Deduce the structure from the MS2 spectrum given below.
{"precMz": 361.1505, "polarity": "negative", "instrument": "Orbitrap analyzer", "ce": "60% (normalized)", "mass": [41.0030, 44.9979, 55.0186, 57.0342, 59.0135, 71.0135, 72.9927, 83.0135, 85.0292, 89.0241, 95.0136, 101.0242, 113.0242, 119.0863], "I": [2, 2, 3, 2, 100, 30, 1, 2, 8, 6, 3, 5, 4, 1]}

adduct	[M-H]-
neutral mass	362.1577
precursor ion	C16H25O9-
fragments	113.0242 C5H5O3-; 101.0242 C4H5O3-; 89.0241 C3H5O3-; 85.0292 C4H5O2-; 71.0135 C3H3O2-; 59.0135 C2H3O2-
diagnostic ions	113.0242 = hexuronic-acid or hexose ring fragment, 59.0135 = acetate or sugar cross-ring ion
formula	C16H26O9
rdbe	4
class	Terpene glycosides
groups	carboxylic acid, alcohol, glycoside
smiles	CC1=C(COC2OC(CO)C(O)C(O)C2O)C(C(CO)C(=O)O)CC1
